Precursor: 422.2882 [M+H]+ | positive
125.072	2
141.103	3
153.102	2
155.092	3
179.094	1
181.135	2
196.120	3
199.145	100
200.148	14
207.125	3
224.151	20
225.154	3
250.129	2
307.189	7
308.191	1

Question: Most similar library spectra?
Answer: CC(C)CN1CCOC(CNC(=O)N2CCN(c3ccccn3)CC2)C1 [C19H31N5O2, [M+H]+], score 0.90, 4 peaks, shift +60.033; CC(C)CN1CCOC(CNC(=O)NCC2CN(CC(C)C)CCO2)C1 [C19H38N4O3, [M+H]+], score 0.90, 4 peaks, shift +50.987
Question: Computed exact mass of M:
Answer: 421.2801
Question: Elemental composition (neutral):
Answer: C20H35N7O3
Question: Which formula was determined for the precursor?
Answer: C20H36N7O3+
Question: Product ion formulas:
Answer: 307.189 C14H23N6O2+, 224.151 C10H18N5O+, 199.145 C10H19N2O2+
Question: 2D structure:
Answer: C(CCN1CC(C)OC(C)C1)NC(=O)N1CCC(N(C)Cc2cc(=O)[nH]c(N)n2)C1
Question: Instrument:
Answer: Bruker timsTOF Pro 2
Question: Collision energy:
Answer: 40 eV
Question: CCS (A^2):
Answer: 198.8
